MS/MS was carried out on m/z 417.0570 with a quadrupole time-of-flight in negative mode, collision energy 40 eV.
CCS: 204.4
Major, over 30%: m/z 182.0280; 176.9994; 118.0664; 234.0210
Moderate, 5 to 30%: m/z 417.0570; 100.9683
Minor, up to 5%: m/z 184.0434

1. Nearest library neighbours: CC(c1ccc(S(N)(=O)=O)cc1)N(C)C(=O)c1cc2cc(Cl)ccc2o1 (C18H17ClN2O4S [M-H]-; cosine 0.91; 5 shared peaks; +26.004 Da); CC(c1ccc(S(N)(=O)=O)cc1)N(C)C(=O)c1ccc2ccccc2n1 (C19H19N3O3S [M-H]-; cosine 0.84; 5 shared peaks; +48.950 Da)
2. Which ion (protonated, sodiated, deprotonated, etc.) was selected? [M-H]-
3. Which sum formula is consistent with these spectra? C17H17F3N2O3S2
4. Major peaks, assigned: 234.0210 C9H7F3NOS-; 182.0280 C8H8NO2S-; 118.0664 C8H8N-; 100.9683 CF3S-
5. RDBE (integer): 9
6. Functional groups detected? amide, sulfonamide, thioether, benzene ring, trifluoromethyl
7. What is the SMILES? CC(c1ccc(S(N)(=O)=O)cc1)N(C)C(=O)c1ccc(SC(F)(F)F)cc1
8. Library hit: N-methyl-N-[1-(4-sulfamoylphenyl)ethyl]-4-[(trifluoromethyl)sulfanyl]benzamide
